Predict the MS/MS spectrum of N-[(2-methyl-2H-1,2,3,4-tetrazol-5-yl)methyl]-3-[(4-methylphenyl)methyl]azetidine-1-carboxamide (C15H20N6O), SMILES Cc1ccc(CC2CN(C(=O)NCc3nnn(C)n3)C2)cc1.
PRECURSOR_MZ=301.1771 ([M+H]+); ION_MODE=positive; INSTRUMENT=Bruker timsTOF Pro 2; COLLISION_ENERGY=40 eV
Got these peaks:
91.0549,"11"  105.0703,"77"  115.0548,"11"  117.0704,"24"  128.0625,"37"  130.0781,"61"  143.0858,"100"  145.1015,"91"
Ion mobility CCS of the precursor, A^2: 172.2
